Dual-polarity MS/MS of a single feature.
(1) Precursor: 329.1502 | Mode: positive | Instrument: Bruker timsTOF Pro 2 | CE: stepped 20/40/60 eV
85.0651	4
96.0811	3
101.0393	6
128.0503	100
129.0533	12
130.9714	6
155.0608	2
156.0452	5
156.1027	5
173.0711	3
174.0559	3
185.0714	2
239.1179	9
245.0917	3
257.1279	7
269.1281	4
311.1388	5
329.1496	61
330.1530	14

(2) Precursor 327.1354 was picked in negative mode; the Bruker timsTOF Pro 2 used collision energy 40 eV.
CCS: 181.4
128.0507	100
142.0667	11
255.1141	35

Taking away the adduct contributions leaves 328.1429 from 329.1502 as [M+H]+, 328.1427 from 327.1354 as [M-H]-.
Formula: C18H20N2O4
Fragments: from the [M+H]+ precursor, 257.1279 C15H17N2O2+; 239.1179 C15H15N2O+; 156.1027 C8H14NO2+; 156.0452 C10H6NO+; 128.0503 C9H6N+
Name: 3-[1-(isoquinolin-1-yl)-N-[(oxolan-2-yl)methyl]formamido]propanoic acid
Smiles: c1ccc2ccnc(C(=O)N(CCC(=O)O)CC3CCCO3)c2c1
